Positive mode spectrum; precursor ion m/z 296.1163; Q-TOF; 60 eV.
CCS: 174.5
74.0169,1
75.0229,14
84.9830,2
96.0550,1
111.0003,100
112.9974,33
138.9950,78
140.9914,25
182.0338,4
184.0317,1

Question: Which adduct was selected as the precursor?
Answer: [M+H]+
Question: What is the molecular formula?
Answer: C14H18ClN3O2
Question: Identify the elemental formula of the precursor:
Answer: C14H19ClN3O2+
Question: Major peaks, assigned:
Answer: 138.9950 C7H4ClO+, 111.0003 C6H4Cl+, 75.0229 C6H3+
Question: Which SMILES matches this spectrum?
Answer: O=C(NCCNC(=O)c1ccc(Cl)cc1)NCC1CC1
